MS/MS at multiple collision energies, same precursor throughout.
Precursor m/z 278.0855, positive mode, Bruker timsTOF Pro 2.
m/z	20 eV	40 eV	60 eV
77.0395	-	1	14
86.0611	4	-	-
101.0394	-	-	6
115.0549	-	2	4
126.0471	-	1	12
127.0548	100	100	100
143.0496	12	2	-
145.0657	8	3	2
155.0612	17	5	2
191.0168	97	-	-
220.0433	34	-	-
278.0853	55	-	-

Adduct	[M+H]+
Fragments	220.0433 C11H10NO2S+, 191.0168 C10H7O2S+, 127.0548 C10H7+, 126.0471 C10H6+, 77.0395 C6H5+
Formula	C14H15NO3S
Smiles	O=S(=O)(c1cccc2ccccc12)N1CC(CO)C1
Name	[1-(naphthalene-1-sulfonyl)azetidin-3-yl]methanol
